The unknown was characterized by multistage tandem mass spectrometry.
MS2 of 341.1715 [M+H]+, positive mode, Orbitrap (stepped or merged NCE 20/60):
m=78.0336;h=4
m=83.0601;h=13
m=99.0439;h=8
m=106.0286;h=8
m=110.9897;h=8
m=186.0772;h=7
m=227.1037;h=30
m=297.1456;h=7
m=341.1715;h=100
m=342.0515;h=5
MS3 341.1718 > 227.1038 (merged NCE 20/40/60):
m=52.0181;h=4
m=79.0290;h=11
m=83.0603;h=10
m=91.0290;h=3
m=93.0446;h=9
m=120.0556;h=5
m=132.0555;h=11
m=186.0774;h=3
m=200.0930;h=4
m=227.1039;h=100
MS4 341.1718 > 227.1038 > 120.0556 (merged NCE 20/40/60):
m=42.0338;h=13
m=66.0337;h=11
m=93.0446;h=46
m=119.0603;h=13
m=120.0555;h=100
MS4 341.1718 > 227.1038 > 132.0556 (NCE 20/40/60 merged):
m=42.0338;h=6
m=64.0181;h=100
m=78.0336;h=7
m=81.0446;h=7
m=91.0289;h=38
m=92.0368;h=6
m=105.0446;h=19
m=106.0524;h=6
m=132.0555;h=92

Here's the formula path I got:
C17H21N6O2+ -(C6H10O2)-> C11H11N6+ -(C5H5N3)-> C6H6N3+
- Which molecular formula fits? C17H20N6O2
- Compound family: Organoheterocyclic compounds / Azaspirodecane derivatives
- Candidate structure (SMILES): Cc1nccn1-c1cc(N2CCC3(CC2)OCCO3)nc2ccnn12
- Name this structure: 8-[7-(2-methyl-1H-imidazol-1-yl)pyrazolo[1,5-a]pyrimidin-5-yl]-1,4-dioxa-8-azaspiro[4.5]decane
